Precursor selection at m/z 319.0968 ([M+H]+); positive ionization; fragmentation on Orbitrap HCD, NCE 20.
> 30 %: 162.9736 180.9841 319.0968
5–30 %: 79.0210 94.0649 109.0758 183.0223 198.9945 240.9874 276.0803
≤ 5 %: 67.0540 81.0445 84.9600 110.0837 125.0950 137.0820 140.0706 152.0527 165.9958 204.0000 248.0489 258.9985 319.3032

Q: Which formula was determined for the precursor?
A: C13H15N6O2S+
Q: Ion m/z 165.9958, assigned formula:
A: C7H4NO2S+
Q: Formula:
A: C13H14N6O2S
Q: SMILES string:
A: N#Cc1ccc(S(=O)(=O)NC2CCc3nnnn3CC2)cc1
Q: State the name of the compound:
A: 4-cyano-N-{5H,6H,7H,8H,9H-[1,2,3,4]tetrazolo[1,5-a]azepin-7-yl}benzene-1-sulfonamide
